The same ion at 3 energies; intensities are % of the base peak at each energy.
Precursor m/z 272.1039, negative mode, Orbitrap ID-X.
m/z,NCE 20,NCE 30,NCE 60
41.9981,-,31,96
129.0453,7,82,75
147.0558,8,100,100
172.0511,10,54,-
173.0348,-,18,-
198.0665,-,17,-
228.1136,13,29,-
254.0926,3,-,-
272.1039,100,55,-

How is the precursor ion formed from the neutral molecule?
[M-H]-
Which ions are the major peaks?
228.1136 C13H14N3O-, 198.0665 C11H8N3O-, 172.0511 C9H6N3O-, 129.0453 C8H5N2-, 41.9981 CNO-
Proposed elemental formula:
C14H15N3O3
Write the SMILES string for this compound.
O=C(O)CCCCNC(=O)c1ccc2nccnc2c1
